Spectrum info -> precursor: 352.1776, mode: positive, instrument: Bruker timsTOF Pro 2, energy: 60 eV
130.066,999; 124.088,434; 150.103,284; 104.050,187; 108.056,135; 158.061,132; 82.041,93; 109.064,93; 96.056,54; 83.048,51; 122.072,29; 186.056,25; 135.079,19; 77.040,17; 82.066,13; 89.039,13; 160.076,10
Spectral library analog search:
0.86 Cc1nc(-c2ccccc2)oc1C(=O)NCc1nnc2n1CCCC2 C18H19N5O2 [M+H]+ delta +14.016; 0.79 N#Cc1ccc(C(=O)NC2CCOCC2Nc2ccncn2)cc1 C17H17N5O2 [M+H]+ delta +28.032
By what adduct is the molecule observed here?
[M+H]+
Monoisotopic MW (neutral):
351.1695
Q: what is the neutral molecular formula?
C19H21N5O2
Compound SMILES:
c1cccc(-c2nc(C)c(C(=O)NC(C)c3nnc4n3CCCC4)o2)c1
